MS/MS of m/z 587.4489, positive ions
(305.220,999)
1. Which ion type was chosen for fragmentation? [2M+Na]+
2. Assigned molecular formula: C16H30N2O2
3. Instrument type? Bruker timsTOF Pro 2
4. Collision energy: 40 eV
5. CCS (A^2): 296.5
